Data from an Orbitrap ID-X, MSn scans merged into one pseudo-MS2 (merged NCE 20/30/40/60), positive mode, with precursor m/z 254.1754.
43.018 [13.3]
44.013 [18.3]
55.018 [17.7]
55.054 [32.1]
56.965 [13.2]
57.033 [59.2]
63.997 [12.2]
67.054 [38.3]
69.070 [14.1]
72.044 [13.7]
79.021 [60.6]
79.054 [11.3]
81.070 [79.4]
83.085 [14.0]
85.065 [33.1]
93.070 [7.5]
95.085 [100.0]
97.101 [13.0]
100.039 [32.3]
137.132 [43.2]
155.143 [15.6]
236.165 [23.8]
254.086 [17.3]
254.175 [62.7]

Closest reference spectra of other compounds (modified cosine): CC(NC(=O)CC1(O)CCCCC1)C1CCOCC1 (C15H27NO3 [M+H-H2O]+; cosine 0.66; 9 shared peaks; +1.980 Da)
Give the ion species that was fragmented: [M+H-H2O]+
Predicted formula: C14H25NO4
Main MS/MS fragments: 95.085 C7H11+; 81.070 C6H9+; 57.033 C3H5O+
Groups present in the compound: carboxylic acid, amide, ketone
What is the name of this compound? 4-oxo-4-(3-oxodecan-2-ylamino)butanoic acid
Molecular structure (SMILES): CCCCCCCC(=O)C(C)NC(=O)CCC(=O)O
